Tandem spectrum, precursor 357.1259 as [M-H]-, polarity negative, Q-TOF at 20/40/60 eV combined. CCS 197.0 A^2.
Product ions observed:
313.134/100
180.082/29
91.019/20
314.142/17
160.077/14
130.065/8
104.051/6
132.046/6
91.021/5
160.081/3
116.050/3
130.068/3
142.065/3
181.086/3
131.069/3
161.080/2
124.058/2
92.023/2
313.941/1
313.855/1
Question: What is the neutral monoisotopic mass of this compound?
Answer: 358.1329
Question: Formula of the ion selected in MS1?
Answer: C19H18FN2O4-
Question: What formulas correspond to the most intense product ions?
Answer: 313.134 C18H18FN2O2-; 160.077 C10H10NO-; 130.065 C9H8N-
Question: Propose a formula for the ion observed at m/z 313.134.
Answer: C18H18FN2O2-
Question: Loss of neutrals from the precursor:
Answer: CO2 (carbon dioxide) to 313.134
Question: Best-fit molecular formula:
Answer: C19H19FN2O4
Question: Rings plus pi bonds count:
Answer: 11
Question: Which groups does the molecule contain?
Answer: carboxylic acid; amide; aniline nitrogen; benzene ring; morpholine; aryl fluoride
Question: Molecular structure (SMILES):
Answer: O=C(NC(C(=O)O)c1ccccc1)c1ccc(N2CCOCC2)c(F)c1
